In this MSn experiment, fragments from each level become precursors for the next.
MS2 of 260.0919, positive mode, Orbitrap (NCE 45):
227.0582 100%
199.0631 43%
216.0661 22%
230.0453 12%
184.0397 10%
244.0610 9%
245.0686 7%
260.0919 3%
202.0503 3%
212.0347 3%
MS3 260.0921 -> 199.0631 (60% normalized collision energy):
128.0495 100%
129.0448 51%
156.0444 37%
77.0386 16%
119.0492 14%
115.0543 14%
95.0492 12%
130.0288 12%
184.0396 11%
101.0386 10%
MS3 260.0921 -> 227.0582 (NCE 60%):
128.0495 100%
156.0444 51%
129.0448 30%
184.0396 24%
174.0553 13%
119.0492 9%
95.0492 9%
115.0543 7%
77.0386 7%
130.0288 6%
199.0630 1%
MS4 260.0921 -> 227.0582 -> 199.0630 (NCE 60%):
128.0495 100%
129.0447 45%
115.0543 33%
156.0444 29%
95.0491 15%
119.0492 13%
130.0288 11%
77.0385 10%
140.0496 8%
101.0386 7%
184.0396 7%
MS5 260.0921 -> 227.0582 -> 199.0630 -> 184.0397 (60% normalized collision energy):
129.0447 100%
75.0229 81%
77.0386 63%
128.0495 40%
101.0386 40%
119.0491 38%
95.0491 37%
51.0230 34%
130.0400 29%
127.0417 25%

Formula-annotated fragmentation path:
C14H14NO4+ -(C2H5O2)-> C12H9NO2+
C14H14NO4+ -(CH5O)-> C13H9NO3+ -(CO)-> C12H9NO2+ -(CH3)-> C11H6NO2+
{"adduct": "[M+H]+", "formula": "C14H13NO4", "name": "Skimmianine", "smiles": "COc1ccc2c(OC)c3ccoc3nc2c1OC"}
